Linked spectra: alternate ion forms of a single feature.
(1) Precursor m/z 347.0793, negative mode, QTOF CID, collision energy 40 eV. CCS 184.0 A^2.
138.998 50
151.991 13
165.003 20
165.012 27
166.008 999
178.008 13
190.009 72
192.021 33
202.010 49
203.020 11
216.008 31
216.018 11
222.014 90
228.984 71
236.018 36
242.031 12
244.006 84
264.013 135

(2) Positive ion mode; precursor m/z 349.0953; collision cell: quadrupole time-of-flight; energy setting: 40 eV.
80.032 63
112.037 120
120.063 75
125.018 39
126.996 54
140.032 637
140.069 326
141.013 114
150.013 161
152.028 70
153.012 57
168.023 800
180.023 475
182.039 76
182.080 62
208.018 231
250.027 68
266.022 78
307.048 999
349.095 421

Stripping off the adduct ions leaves 348.0866 from 347.0793 as [M-H]-, 348.0880 from 349.0953 as [M+H]+.
Which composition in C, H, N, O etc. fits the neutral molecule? C13H15F3N4O2S. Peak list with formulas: from the [M-H]- precursor, 166.008 C6H4N3OS-. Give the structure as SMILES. Cc1nsc2ncn(CC(=O)N(CC(F)(F)F)C(C)C)c(=O)c12.
